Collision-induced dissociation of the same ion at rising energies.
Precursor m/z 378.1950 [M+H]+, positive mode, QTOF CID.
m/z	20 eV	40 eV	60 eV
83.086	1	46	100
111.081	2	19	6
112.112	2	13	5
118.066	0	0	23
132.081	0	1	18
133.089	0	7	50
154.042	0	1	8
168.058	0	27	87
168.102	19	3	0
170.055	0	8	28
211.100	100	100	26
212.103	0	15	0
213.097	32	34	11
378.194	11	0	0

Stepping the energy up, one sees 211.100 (C11H16ClN2+) lose its lead to 83.086 (C6H11+).
Identify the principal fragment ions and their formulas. 211.100 C11H16ClN2+; 168.102 C9H14NO2+; 168.058 C9H11ClN+; 133.089 C9H11N+; 132.081 C9H10N+; 118.066 C8H8N+; 112.112 C7H14N+; 111.081 C7H11O+
Candidate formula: C20H28ClN3O2
In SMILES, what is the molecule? Cc1ccc(Cl)cc1N1CCN(C(=O)CNC(=O)C2CCCCC2)CC1
What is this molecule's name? N-{2-[4-(5-chloro-2-methylphenyl)piperazin-1-yl]-2-oxoethyl}cyclohexanecarboxamide
